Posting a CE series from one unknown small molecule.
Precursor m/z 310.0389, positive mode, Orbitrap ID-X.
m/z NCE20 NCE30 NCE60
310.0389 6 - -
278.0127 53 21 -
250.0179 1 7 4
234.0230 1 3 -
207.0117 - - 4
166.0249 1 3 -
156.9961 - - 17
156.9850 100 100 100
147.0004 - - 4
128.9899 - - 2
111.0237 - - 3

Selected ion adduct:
[M+H]+
What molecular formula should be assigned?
C13H9ClFN3O3
Title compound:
methyl 3-(5-chloro-2-fluorobenzamido)pyrazine-2-carboxylate
Structure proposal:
COC(=O)c1nccnc1NC(=O)c1cc(Cl)ccc1F
